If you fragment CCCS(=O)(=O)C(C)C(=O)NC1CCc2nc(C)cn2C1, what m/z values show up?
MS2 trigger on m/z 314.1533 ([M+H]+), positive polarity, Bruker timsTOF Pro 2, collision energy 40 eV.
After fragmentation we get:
95.0606 3%
96.0688 34%
107.0606 5%
108.0686 31%
109.0763 44%
133.0768 53%
134.0839 41%
135.0920 89%
150.1031 100%
152.1181 4%
178.0981 11%
206.1295 13%
207.1370 17%
314.1544 5%
CCS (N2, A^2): 165.7
